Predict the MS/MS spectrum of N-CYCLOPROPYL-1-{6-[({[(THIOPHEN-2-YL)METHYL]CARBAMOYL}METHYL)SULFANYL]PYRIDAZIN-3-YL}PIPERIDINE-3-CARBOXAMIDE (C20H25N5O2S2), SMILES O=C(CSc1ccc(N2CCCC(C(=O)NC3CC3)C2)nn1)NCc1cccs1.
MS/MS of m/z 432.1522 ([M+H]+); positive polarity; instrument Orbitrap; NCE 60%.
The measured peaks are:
319.1241 (17), 291.1299 (24), 262.0656 (53), 234.0706 (35, C11H12N3OS+), 222.0708 (40, C10H12N3OS+), 145.0290 (32), 97.0108 (100, C5H5S+), 94.0653 (22, C6H8N+)
